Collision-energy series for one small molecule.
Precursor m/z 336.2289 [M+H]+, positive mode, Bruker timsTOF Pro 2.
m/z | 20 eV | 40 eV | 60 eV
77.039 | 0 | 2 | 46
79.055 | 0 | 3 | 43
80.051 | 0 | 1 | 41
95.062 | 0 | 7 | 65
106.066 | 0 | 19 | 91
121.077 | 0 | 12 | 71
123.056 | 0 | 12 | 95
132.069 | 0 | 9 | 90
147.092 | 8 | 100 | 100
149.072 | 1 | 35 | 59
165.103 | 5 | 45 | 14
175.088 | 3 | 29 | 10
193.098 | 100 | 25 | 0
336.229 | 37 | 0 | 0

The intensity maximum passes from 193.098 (C10H13N2O2+) at low energy to 147.092 (C9H11N2+) at high energy.
1. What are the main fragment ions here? 193.098 C10H13N2O2+, 175.088 C10H11N2O+, 165.103 C9H13N2O+, 149.072 C8H9N2O+, 147.092 C9H11N2+, 132.069 C8H8N2+, 123.056 C6H7N2O+, 121.077 C7H9N2+
2. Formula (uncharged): C18H29N3O3
3. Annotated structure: Cn1cc(C(=O)NCC(O)C2CCCCC2)c(C2CCOCC2)n1
